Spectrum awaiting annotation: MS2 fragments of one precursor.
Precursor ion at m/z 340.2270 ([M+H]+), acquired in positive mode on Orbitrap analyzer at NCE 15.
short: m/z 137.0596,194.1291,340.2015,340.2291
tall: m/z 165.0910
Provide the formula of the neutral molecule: C22H29NO2
Groups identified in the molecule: methoxy, secondary amine, benzene ring
Elucidated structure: c1(C2(CNCc3ccc(OCC)c(OC)c3)CCCC2)ccccc1
